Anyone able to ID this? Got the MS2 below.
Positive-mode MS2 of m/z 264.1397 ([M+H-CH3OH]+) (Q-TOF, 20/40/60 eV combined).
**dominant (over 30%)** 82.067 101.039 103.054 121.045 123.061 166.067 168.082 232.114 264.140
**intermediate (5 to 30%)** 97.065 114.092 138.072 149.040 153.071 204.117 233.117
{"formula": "C16H22FNO3", "smiles": "COC1CCCC1NC(=O)C(C)(OC)c1ccccc1F"}
